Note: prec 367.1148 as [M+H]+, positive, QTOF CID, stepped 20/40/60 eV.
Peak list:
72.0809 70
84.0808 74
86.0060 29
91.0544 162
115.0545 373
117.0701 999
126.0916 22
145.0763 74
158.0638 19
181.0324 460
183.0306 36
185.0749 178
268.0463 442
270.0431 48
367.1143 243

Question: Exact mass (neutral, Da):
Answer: 366.1072
Question: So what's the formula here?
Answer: C17H22N2O3S2
Question: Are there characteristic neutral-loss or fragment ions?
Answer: 91.0544 = benzyl/tropylium
Question: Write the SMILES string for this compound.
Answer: CN(C(=O)C1CSCN1S(=O)(=O)c1ccc2c(c1)CCC2)C1CC1
